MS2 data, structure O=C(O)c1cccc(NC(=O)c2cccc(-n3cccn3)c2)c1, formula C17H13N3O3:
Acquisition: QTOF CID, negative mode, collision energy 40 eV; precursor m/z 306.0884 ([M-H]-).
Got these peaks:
(67.0304, 34)
(97.0552, 2)
(116.0473, 17)
(116.0507, 8)
(143.0610, 100)
(162.0211, 29)
(235.0893, 19)
